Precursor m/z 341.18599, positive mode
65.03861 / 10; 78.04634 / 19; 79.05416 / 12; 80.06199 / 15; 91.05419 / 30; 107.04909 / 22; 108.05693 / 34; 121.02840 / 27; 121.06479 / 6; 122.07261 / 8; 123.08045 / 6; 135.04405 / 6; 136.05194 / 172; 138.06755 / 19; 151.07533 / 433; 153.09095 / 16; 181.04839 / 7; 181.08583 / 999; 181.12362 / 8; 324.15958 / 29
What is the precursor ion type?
[M+H]+
Formula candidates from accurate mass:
C20H24N2O3 (+0.1 ppm), C11H26FN6O3P (-0.3 ppm), C15H24F4N2O2 (+3.9 ppm); 20 CHNOPSFCl formulas within 5 ppm
From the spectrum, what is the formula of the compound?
C20H24N2O3
Assigned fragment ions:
181.08583 C10H13O3+; 151.07533 C9H11O2+; 136.05194 C8H8O2+; 108.05693 C7H8O+
Give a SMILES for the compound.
COc1cc(OC)c(OC)cc1CNCCc1c[nH]c2ccccc12
Instrument:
Orbitrap ID-X
Energy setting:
merged NCE 15/20/60
